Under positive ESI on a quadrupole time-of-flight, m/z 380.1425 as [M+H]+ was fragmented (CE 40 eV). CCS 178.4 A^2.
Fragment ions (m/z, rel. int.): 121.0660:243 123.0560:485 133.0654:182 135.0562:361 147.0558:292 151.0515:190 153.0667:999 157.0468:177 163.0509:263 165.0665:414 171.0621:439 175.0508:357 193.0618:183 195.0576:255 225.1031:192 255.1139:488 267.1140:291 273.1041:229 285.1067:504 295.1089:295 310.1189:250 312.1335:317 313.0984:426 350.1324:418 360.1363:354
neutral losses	FH (hydrogen fluoride) to 360.1363; CH2O (formaldehyde) to 350.1324
formula	C18H19F2N3O4
smiles	O=C(Cn1cnc2c(c1=O)COCC2)NCCc1ccc(OC(F)F)cc1
